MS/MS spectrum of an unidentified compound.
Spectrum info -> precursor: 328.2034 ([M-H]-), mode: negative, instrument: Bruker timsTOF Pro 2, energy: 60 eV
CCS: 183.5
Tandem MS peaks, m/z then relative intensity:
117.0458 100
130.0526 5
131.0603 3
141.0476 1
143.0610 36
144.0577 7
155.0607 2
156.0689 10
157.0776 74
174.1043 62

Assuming [M-H]-, what neutral mass results? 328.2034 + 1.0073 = 329.2107 Da.
Accurate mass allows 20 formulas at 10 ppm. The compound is C19H27N3O2 (+1.1 ppm, 8 rings plus double bonds).
With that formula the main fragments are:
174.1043 C10H12N3-, loss of C9H14O2
157.0776 C10H9N2-, loss of C9H17NO2
156.0689 C10H8N2-, loss of C9H18NO2
144.0577 C8H6N3-, loss of C11H20O2
143.0610 C9H7N2-, loss of C10H19NO2
130.0526 C8H6N2-, loss of C11H20NO2
117.0458 C7H5N2-, loss of C12H21NO2
Answer: C19H27N3O2, CCC(NC(=O)CCCC1CCOCC1)c1nc2ccccc2[nH]1
